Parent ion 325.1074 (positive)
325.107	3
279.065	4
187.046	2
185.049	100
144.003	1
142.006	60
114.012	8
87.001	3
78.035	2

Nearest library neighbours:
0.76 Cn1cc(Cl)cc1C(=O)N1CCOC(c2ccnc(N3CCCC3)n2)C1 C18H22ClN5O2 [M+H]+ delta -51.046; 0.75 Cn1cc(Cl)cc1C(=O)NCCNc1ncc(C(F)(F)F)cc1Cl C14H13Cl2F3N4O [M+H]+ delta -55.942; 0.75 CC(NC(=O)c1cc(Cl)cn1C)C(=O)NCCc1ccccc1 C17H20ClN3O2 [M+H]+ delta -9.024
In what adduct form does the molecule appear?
[M+H]+
Proposed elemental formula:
C14H17ClN4O3
Can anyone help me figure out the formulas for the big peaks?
279.065 C12H12ClN4O2+, 185.049 C8H10ClN2O+, 142.006 C6H5ClNO+, 114.012 C5H5ClN+
Rings/DBs:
8
Detected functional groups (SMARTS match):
ester; amide; imidazole; aryl chloride
Give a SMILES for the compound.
CCOC(=O)c1cn(CCNC(=O)c2cc(Cl)cn2C)cn1
Which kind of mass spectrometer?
Bruker timsTOF Pro 2
Which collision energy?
20/40/60 eV combined
CCS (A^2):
176.4
